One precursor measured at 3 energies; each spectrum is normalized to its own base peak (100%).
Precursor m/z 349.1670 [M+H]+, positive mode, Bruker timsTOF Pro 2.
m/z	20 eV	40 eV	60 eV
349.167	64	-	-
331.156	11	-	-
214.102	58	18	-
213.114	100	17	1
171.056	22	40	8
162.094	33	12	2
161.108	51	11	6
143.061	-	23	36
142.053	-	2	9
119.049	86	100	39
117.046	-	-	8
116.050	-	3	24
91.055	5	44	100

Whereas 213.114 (C12H13N4+) is the most intense fragment under gentle conditions, 91.055 (C7H7+) prevails under harsh ones.
Assigned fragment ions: 331.156 C20H19N4O+; 213.114 C12H13N4+; 171.056 C10H7N2O+; 161.108 C10H13N2+; 143.061 C9H7N2+; 119.049 C8H7O+; 116.050 C8H6N+; 91.055 C7H7+. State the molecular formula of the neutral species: C20H20N4O2. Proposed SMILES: c1ccc(C)cc1C(=O)NCCNC(=O)c1cccc(-n2cccn2)c1. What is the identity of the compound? N-{2-[(3-methylphenyl)formamido]ethyl}-3-(1H-pyrazol-1-yl)benzamide.
